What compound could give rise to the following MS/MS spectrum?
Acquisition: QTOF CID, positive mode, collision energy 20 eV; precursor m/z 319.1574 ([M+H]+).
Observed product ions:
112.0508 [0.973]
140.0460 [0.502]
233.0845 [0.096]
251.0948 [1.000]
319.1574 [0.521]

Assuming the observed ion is [M+H]+, M is 319.1574 - 1.0073 = 318.1501 Da.
Of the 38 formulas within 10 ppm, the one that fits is C16H19FN4O2 (+2.9 ppm, RDBE 9).
The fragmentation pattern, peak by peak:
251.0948 C11H12FN4O2+, loss of C5H8
233.0845 C11H10FN4O+, loss of C5H10O
140.0460 C5H6N3O2+, loss of C11H14FN
112.0508 C4H6N3O+, loss of C12H14FNO
Bond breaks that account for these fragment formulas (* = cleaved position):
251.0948 *N(C(=O)Cn1ncn(C)c1=O)c1cccc(F)c1
140.0460 *C(=O)Cn1ncn(C)c1=O
112.0508 *Cn1ncn(C)c1=O
The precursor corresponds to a C16H19FN4O2 species with structure Cn1cnn(CC(=O)N(c2cccc(F)c2)C2CCCC2)c1=O.
